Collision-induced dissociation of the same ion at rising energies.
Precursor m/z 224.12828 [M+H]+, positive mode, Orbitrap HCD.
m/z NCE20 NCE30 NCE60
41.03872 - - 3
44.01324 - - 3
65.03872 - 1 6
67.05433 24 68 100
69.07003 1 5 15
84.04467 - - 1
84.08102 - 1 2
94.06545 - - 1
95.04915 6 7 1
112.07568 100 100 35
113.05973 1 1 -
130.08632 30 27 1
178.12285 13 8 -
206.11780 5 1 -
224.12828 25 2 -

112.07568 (C6H10NO+) dominates at low energy and 67.05433 (C5H7+) at high energy.
- Formula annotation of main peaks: 178.12285 C11H16NO+; 130.08632 C6H12NO2+; 112.07568 C6H10NO+; 69.07003 C5H9+; 67.05433 C5H7+
- Top-ranked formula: C12H17NO3
- Canonical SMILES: O=C(O)C1CCC(NC(=O)C2CC=CC2)C1
